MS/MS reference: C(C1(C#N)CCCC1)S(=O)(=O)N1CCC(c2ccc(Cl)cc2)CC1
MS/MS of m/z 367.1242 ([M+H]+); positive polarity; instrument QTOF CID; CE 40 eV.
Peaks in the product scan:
# Strong (>30%)
81.0707 194.0740 208.0896
# Medium (5-30%)
79.0551 82.0666 83.0739 108.0817 196.0894
CCS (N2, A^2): 202.9
